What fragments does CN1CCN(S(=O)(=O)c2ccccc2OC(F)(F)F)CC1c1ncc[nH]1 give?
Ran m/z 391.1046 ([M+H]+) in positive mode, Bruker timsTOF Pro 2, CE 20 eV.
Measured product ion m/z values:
<pre>
391.1050 | 999 (C15H18F3N4O3S+)
323.0677 | 697 (C12H14F3N2O3S+)
69.0448 | 298 (C3H5N2+)
97.0764 | 75 (C5H9N2+)
325.0652 | 50
98.0839 | 37 (C5H10N2+)
</pre>
Collision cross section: 176.6
